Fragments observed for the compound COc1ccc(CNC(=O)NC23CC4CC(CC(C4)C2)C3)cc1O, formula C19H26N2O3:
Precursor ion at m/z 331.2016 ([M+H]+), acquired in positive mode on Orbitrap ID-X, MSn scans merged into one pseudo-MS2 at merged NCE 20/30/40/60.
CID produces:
strong (>30%): 66.0464 [C5H6+] 94.0413 [C6H6O+] 122.0361 [C7H6O2+] 135.1166 [C10H15+] 137.0596 [C8H9O2+]
medium (5-30%): 65.0386 [C5H5+] 77.0385 [C6H5+] 79.0541 [C6H7+] 91.0542 [C7H7+] 93.0697 [C7H9+] 95.0491 [C6H7O+] 107.0853 [C8H11+] 331.2017 [C19H27N2O3+]
weak (<5%): 51.0230 67.0541 [C5H7+] 81.0697 [C6H9+]
